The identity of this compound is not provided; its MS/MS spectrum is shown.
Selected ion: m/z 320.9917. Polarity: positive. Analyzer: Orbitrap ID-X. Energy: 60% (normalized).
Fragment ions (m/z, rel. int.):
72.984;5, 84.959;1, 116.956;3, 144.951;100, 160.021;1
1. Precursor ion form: [M+H]+
2. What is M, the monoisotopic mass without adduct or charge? 319.9845
3. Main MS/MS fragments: 144.951 C5H2ClOS+
4. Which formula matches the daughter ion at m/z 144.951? C5H2ClOS+
5. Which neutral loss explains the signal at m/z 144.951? C9H8N2S
6. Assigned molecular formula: C14H9ClN2OS2
7. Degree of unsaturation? 11
8. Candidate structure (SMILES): O=C(Nc1nc(-c2ccccc2)cs1)c1ccc(Cl)s1
